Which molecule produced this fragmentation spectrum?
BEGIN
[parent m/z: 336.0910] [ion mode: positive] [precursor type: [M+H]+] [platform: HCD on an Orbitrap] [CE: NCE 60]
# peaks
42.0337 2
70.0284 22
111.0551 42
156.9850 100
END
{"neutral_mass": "335.0837", "precursor_ion": "C16H16ClFN3O2+", "fragments": "156.9850 C7H3ClFO+; 111.0551 C5H7N2O+; 70.0284 C3H4NO+", "formula": "C16H15ClFN3O2", "rdbe": "10", "groups": "amide, benzene ring, pyrrolidine, pyrimidine, aryl fluoride, aryl chloride", "smiles": "Cc1nccc(OC2CCN(C(=O)c3c(F)cccc3Cl)C2)n1"}
